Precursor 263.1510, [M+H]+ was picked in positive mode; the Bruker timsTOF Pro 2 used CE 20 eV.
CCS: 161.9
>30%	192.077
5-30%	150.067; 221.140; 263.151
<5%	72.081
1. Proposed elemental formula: C13H18N4O2
2. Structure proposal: CC(=O)N(C)c1ccc(NC(=O)N2CCCC2)cn1
